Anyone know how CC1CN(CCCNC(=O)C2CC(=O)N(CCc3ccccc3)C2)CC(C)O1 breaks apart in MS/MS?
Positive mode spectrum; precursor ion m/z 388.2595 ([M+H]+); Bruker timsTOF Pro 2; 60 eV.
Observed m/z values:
STRONG [> 30 %]: 105.0701 | MEDIUM [5–30 %]: 79.0541	103.0543	112.0394	134.0968	140.0711 | WEAK [≤ 5 %]: 77.0384	84.0443	112.0755	117.0705	128.1071
